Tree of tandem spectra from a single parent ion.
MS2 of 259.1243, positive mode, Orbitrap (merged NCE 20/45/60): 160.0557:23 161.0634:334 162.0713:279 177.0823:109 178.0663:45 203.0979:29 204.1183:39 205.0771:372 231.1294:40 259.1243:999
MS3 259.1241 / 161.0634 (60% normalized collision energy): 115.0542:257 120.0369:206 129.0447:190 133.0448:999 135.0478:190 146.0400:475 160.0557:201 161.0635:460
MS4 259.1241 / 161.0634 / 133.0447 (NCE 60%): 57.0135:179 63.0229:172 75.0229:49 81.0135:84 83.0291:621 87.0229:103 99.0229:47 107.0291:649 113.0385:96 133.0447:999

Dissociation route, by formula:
C15H16FN2O+, minus C5H8NO gives C10H8FN+, minus CH2N gives C9H6F+
{"adduct": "[M+H]+", "formula": "C15H15FN2O", "smiles": "Cc1cc(C(=O)NCC2CC2)c2ccc(F)cc2n1"}
